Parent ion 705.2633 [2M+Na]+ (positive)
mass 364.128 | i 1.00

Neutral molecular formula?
C18H19N3O4
Instrument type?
Bruker timsTOF Pro 2
CE:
40 eV
Collision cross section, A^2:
261.0
